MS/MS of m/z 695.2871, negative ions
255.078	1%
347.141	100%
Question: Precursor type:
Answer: [2M-H]-
Question: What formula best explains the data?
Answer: C21H20N2O3
Question: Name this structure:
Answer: N-({3-[(benzyloxy)methyl]phenyl}methyl)-2-oxo-1,2-dihydropyridine-4-carboxamide
Question: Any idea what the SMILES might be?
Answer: O=C(NCc1cccc(COCc2ccccc2)c1)c1cc[nH]c(=O)c1
Question: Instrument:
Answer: Bruker timsTOF Pro 2
Question: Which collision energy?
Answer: 40 eV
Question: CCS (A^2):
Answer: 256.5
